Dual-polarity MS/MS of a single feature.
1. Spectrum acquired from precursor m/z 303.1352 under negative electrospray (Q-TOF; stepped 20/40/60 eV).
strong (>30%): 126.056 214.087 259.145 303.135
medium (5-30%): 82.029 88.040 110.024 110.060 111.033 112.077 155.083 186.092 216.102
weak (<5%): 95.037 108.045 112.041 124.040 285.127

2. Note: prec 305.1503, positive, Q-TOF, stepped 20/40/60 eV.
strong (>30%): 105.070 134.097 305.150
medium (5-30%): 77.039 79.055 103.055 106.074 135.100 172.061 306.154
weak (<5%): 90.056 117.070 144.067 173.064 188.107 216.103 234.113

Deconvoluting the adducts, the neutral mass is 304.1425 from 303.1352 as [M-H]-, 304.1430 from 305.1503 as [M+H]+.
Formula: C16H20N2O4
Fragments: from the [M+H]+ precursor, 172.061 C7H10NO4+; 134.097 C9H12N+; 105.070 C8H9+; 103.055 C8H7+; 79.055 C6H7+
Smiles: O=C1CC(C(=O)N(C)CC(=O)O)CN1CCc1ccccc1
